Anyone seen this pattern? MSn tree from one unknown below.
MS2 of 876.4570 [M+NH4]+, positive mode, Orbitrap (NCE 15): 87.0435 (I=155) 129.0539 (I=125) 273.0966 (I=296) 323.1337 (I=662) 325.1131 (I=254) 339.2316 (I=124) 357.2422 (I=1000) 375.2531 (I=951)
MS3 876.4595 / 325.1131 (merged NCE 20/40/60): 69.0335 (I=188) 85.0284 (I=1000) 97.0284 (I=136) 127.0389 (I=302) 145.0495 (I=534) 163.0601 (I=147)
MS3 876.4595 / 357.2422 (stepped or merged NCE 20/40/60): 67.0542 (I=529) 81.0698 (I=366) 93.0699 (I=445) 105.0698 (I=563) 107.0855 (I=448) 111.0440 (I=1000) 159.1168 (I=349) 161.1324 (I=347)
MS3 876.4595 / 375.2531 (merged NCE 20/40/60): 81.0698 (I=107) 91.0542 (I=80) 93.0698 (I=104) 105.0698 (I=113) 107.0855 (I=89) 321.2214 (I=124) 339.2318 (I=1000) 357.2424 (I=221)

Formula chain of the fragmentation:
C42H70NO18+, minus C30H49NO8 gives C12H21O10+
C42H70NO18+, minus C19H37NO15 gives C23H33O3+
C42H70NO18+, minus C19H35NO14 gives C23H35O4+
Formula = C42H66O18
Class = Steroid lactones
Smiles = O(CC1OC(OC2C(C)OC(OC3CCC4(C)C(CCC5C4CCC4(C)C(C6=CC(=O)OC6)C(O)CC54O)C3)CC2OC)C(O)C(O)C1O)C1OC(CO)C(O)C(O)C1O
